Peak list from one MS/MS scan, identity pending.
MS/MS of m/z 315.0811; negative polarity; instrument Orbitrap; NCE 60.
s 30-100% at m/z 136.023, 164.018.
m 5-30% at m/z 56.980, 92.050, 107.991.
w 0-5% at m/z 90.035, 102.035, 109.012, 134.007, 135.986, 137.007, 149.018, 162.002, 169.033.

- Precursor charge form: [M-H]-
- Annotate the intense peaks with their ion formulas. 164.018 C8H6NOS-, 136.023 C7H6NS-, 107.991 C5H2NS-, 92.050 C6H6N-
- Which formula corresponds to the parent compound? C16H16N2O3S
- Which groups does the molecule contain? ester, methoxy, urea, benzene ring, thiophene
- Annotated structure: C(=O)(OC)c1c(NC(=O)Nc2ccccc2)sc2c1CCC2
